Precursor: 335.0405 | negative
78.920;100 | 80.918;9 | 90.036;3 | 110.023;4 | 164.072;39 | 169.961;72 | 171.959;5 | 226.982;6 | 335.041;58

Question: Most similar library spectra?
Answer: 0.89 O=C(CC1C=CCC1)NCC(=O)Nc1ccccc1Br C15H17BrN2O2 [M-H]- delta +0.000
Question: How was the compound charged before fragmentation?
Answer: [M-H]-
Question: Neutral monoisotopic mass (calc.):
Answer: 336.0473
Question: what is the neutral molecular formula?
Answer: C15H17BrN2O2
Question: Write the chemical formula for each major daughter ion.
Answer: 226.982 C8H8BrN2O-; 169.961 C6H5BrN-; 164.072 C9H10NO2-; 110.023 C5H4NO2-; 90.036 C6H4N-; 78.920 Br-
Question: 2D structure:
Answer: O=C(CNC(=O)C1CC=CCC1)Nc1ccccc1Br
Question: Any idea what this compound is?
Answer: N-(2-bromophenyl)-2-[(cyclohex-3-en-1-yl)formamido]acetamide
Question: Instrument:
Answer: Bruker timsTOF Pro 2
Question: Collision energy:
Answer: 20/40/60 eV combined
Question: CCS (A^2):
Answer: 170.8
